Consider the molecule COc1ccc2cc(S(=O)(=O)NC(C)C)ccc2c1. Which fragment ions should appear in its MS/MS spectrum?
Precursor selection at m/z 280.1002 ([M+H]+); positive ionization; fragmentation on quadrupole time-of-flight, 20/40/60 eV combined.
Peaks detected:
238.0536 (11%)
221.0273 (34%)
173.0601 (24%)
157.0651 (100%)
145.0648 (15%)
142.0418 (54%)
130.0417 (2%)
128.0624 (14%)
127.0550 (10%)
126.0472 (2%)
114.0468 (31%)
113.0388 (5%)
102.0466 (4%)
88.0311 (4%)
Ion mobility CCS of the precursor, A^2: 222.8
